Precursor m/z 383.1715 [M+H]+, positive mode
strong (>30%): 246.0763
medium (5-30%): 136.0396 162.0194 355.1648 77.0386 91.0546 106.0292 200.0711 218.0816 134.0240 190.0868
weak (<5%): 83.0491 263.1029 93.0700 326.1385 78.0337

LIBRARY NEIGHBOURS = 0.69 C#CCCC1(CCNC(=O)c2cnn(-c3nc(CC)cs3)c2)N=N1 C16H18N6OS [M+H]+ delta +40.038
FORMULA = C20H22N4O4
FRAGMENTS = 246.0763 C13H12NO4+, 162.0194 C8H4NO3+, 136.0396 C7H6NO2+
SMILES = C#CCCC1(CCNC(=O)c2ccc(N3C(=O)CC(C)(C)C3=O)cc2O)N=N1
INSTRUMENT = Bruker timsTOF Pro 2
COLLISION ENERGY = 20/40/60 eV combined
CCS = 197.1
